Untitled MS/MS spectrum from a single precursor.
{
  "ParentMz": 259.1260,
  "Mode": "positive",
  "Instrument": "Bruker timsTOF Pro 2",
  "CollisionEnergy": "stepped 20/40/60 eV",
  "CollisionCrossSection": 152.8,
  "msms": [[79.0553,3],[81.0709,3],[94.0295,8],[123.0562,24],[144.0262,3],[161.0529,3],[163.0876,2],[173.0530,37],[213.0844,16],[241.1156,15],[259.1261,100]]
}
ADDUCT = [M+H]+
NEUTRAL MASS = 258.1180
PRECURSOR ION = C12H17F2N2O2+
NEUTRAL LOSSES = H2O (water) to 241.1156
FORMULA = C12H16F2N2O2
SMILES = OCCC1CCCN1c1ccc(OC(F)F)cn1
NAME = 2-{1-[5-(difluoromethoxy)pyridin-2-yl]pyrrolidin-2-yl}ethan-1-ol
